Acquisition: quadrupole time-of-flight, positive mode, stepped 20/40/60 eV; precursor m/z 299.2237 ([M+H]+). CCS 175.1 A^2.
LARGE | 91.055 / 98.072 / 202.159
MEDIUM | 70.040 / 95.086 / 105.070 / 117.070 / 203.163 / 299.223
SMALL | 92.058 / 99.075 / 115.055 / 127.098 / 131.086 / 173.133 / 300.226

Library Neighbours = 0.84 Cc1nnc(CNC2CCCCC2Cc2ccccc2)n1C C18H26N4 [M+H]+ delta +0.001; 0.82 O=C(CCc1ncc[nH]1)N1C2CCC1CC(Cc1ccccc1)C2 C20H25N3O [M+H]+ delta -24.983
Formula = C18H26N4
Fragments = 202.159 C14H20N+; 105.070 C8H9+; 98.072 C4H8N3+; 91.055 C7H7+; 70.040 C2H4N3+
Smiles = CCn1cnnc1CNC1CCC(C)(c2ccccc2)CC1
